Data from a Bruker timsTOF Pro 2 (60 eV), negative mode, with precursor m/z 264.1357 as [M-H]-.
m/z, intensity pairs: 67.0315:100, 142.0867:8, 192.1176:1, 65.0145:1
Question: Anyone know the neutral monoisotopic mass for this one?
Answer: 265.1426
Question: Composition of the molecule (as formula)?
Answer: C13H19N3O3
Question: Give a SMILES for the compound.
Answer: CC1CC(C(=O)O)CCN1C(=O)CCn1cccn1
